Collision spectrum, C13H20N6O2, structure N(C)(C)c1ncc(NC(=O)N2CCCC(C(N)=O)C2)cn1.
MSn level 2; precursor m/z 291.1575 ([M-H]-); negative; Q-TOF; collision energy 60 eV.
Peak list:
intense, >30%: 127.088, 122.059 | moderate, 5-30%: 137.082, 121.052 | faint, <5%: 110.062
Collision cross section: 172.9
